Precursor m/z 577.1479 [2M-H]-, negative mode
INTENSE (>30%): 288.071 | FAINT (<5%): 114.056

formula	C15H15NO3S
smiles	O=C(O)C1CCN(C(=O)Cc2csc3ccccc23)C1
name	1-[2-(1-benzothiophen-3-yl)acetyl]pyrrolidine-3-carboxylic acid
instrument	Bruker timsTOF Pro 2
collision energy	20 eV
ccs	229.4
